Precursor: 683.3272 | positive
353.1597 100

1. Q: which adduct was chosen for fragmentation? [2M+Na]+
2. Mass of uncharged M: 330.1692
3. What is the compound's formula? C17H22N4O3
4. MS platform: Bruker timsTOF Pro 2
5. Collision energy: 20/40/60 eV combined
6. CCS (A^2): 257.1
